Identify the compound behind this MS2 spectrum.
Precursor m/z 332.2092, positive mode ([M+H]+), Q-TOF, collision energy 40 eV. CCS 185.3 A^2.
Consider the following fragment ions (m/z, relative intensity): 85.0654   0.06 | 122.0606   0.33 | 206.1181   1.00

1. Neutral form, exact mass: 331.2008
2. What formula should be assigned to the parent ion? C17H26N5O2+
3. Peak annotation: 206.1181 C12H16NO2+; 122.0606 C7H8NO+; 85.0654 C5H9O+
4. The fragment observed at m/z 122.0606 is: C7H8NO+
5. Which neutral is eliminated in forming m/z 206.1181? C5H10N4
6. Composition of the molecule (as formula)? C17H25N5O2
7. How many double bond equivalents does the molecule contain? 8
8. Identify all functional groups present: amide
9. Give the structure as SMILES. Cc1nnc(C(C)NC(=O)c2cc(C)n(C3CCCOC3)c2C)[nH]1
10. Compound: 2,5-dimethyl-N-[1-(5-methyl-4H-1,2,4-triazol-3-yl)ethyl]-1-(oxan-3-yl)-1H-pyrrole-3-carboxamide
